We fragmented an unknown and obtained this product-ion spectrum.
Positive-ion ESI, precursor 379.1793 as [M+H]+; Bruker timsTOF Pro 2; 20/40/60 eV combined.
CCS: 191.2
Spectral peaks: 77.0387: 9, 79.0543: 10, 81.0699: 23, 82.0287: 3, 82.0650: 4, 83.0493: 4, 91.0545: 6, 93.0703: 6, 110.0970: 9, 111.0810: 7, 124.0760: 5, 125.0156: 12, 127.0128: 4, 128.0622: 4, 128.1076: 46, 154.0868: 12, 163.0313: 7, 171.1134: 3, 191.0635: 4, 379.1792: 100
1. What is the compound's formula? C20H27ClN2O3
2. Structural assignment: c1(Cl)cccc(C2(CNC(=O)N3CC(C4CCOC4)C3)CCOCC2)c1
